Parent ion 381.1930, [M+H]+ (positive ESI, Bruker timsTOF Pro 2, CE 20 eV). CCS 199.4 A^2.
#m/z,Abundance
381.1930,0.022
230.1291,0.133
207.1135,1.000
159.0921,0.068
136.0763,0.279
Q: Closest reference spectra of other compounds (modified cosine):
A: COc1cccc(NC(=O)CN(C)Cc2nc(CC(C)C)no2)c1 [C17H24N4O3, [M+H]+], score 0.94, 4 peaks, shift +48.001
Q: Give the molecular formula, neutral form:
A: C21H24N4O3
Q: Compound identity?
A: 2-({[3-(4-ethylphenyl)-1,2,4-oxadiazol-5-yl]methyl}(methyl)amino)-N-(3-methoxyphenyl)acetamide
Q: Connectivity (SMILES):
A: CCc1ccc(-c2noc(CN(C)CC(=O)Nc3cccc(OC)c3)n2)cc1
